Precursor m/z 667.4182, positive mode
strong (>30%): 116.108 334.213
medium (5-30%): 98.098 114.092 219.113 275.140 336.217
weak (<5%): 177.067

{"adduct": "[2M+H]+", "formula": "C18H27N3O3", "fragments": "334.213 C18H28N3O3+; 219.113 C12H15N2O2+; 116.108 C6H14NO+", "smiles": "CC(C)NC(=O)c1cccc(CNC(=O)N2CC(C)OC(C)C2)c1", "instrument": "Bruker timsTOF Pro 2", "collision_energy": "20/40/60 eV combined", "ccs": "256.0"}
